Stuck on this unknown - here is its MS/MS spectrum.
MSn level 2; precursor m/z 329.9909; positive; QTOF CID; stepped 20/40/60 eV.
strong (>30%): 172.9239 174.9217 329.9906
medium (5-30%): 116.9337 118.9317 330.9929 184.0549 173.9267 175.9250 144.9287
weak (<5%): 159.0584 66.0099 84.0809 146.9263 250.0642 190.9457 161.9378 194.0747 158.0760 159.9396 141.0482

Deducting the [M+H]+ adduct from the precursor gives 329.9909 - 1.0073 = 328.9836 Da.
The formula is C11H12BrN3O2S (+0.8 ppm, RDBE 7).
Fragment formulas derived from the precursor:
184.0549 C7H10N3OS+, loss of C4H3BrO
172.9239 C5H2BrO2+, loss of C6H11N3S
144.9287 C4H2BrO+, loss of C7H11N3OS
116.9337 C3H2Br+, loss of C8H11N3O2S
Substructures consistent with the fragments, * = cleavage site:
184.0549 *C(=O)Nc1nnc(CCCC)s1
172.9239 *C(=O)c1ccc(Br)o1
144.9287 *c1ccc(Br)o1
Formula C11H12BrN3O2S - structure CCCCc1nnc(NC(=O)c2ccc(Br)o2)s1.
